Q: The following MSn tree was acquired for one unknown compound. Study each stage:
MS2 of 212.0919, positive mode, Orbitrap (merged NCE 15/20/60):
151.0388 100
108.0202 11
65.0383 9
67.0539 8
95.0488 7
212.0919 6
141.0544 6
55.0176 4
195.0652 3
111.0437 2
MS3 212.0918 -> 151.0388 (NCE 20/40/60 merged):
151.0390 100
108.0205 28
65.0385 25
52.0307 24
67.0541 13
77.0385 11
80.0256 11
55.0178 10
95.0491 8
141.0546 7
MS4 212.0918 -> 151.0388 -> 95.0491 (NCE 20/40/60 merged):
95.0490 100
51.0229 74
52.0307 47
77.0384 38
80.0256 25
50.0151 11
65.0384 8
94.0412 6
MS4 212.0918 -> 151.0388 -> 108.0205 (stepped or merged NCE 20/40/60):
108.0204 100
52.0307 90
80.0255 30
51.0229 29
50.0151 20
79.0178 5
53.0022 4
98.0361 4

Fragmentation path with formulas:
C10H14NO4+ -(C2H7NO)-> C8H7O3+ -(C2O2)-> C6H7O+
C10H14NO4+ -(C2H7NO)-> C8H7O3+ -(C2H3O)-> C6H4O2+
Q: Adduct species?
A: [M+H]+
Q: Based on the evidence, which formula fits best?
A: C10H13NO4
Q: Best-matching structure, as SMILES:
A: c1cc(C(=O)NCCO)cc(OC)c1O
Q: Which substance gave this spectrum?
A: Bryonamide B
